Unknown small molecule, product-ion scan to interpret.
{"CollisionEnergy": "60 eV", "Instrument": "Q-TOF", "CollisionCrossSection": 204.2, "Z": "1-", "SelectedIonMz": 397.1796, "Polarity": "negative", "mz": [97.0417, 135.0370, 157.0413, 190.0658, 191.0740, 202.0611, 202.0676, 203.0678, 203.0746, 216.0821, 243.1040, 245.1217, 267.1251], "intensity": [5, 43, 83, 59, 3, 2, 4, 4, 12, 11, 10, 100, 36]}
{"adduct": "[M-H]-", "formula": "C20H23FN6O2", "smiles": "c1(-c2nnc3n2CCCCC3)ccc(F)c(NC(=O)CCCc2nc(C)no2)c1"}
